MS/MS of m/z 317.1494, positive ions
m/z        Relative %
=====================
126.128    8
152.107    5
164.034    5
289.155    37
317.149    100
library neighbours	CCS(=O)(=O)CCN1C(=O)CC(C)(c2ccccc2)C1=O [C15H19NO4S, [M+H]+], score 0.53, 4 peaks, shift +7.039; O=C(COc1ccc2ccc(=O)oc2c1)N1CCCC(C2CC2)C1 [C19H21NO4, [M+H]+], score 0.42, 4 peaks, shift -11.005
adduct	[M+H]+
candidate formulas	C17H20N2O4 (-0.6 ppm), C9H24N4O6S (+1.5 ppm), C18H21FN2S (+3.7 ppm), C10H17FN8O3 (+4.3 ppm); 23 CHNOPSFCl formulas within 5 ppm
formula	C17H20N2O4
precursor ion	C17H21N2O4+
fragments	289.155 C16H21N2O3+, 164.034 C8H6NO3+, 152.107 C9H14NO+, 126.128 C8H16N+
smiles	CC1CCN(C2CC(=O)N(c3ccc4c(c3)OCO4)C2=O)CC1
instrument	Orbitrap ID-X
collision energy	NCE 20
